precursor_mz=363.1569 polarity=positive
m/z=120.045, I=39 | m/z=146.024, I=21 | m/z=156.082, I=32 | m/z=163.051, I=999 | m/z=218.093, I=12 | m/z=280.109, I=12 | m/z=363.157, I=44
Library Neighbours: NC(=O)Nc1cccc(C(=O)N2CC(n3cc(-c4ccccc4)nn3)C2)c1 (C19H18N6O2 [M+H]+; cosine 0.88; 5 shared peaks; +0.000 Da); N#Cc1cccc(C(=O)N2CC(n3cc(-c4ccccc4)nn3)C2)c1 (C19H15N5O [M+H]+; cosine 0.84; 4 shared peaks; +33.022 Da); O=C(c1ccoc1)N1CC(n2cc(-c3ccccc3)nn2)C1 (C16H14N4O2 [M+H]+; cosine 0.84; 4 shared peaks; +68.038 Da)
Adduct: [M+H]+
Formula: C19H18N6O2
Fragments: 163.051 C8H7N2O2+; 120.045 C7H6NO+
Groups: amide; urea; benzene ring
Smiles: NC(=O)Nc1ccc(C(=O)N2CC(n3cc(-c4ccccc4)nn3)C2)cc1
Instrument: Bruker timsTOF Pro 2
Collision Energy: 20 eV
Ccs: 182.7
